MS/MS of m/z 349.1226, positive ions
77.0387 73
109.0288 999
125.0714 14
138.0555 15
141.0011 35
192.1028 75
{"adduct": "[M+H]+", "neutral_mass": "348.1144", "formula": "C17H20N2O4S", "smiles": "Cc1ccoc1C(=O)N1CCCC(NS(=O)(=O)c2ccccc2)C1", "instrument": "Bruker timsTOF Pro 2", "collision_energy": "40 eV", "ccs": "176.5"}
